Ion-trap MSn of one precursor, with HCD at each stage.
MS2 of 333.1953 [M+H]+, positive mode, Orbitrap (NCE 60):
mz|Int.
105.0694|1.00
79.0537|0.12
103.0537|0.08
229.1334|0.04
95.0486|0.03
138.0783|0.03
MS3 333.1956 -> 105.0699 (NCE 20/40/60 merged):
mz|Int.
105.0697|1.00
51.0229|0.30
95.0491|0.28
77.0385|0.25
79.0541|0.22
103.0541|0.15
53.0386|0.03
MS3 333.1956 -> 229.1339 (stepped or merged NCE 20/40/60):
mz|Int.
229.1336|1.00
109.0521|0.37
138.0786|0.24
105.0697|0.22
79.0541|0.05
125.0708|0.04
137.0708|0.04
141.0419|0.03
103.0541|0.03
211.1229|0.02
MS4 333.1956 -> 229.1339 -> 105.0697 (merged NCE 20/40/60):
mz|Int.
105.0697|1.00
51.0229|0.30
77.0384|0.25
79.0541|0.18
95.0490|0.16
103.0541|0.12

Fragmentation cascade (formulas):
C22H25N2O+ -(C14H16N2O)-> C8H9+
C22H25N2O+ -(C8H8)-> C14H17N2O+ -(C6H8N2O)-> C8H9+
formula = C22H24N2O
smiles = Cc1cc(NCCc2ccccc2)cc(=O)n1CCc1ccccc1
